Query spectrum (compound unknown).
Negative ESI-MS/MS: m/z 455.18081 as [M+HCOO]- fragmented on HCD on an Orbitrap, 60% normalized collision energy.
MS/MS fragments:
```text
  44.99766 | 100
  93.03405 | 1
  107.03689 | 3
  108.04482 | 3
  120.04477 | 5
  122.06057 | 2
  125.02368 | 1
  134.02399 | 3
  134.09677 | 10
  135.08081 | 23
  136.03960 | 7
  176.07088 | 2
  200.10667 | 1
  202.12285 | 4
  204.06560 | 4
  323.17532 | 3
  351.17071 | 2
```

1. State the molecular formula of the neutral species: C23H26N2O5
2. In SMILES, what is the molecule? CC(C)c1ccc(OCC(=O)NCC2CC(=O)N(c3ccc4c(c3)OCO4)C2)cc1
